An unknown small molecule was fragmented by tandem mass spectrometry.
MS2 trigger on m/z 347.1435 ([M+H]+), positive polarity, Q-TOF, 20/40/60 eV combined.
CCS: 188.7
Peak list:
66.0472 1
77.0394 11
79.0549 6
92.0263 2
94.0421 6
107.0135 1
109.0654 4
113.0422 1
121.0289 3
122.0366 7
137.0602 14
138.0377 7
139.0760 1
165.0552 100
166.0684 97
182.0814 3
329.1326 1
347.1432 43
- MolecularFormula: C18H22N2O3S
- Annotation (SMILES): COc1ccc(C(=O)NCCc2nc3c(s2)CCCC3)cc1OC
